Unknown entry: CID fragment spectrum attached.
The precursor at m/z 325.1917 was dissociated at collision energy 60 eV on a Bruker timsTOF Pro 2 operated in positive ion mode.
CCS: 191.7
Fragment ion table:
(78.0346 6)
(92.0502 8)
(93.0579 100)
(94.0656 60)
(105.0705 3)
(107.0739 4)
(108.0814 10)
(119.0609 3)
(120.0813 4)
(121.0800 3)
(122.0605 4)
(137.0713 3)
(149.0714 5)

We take [M+H]+, so the intact neutral weighs 325.1917 - 1.0073 = 324.1844 Da.
27 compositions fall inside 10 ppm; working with C20H24N2O2 (+2.0 ppm; RDBE 10).
Product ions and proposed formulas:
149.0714 C8H9N2O+, loss of C12H16O
137.0713 C7H9N2O+, loss of C13H16O
122.0605 C7H8NO+, loss of C13H17NO
108.0814 C7H10N+, loss of C13H15NO2
107.0739 C7H9N+, loss of C13H16NO2
94.0656 C6H8N+, loss of C14H17NO2
93.0579 C6H7N+, loss of C14H18NO2
92.0502 C6H6N+, loss of C14H19NO2
78.0346 C5H4N+, loss of C15H21NO2
Putative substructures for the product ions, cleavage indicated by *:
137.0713 *N(*)C(=O)c1ccnc(C)c1
122.0605 *C(=O)c1ccnc(C)c1
94.0656 *c1ccnc(C)c1
93.0579 *c1ccnc(C)c1
Hence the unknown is Cc1cccc(CC2(O)CCN(C(=O)c3ccnc(C)c3)CC2)c1, corresponding to C20H24N2O2.
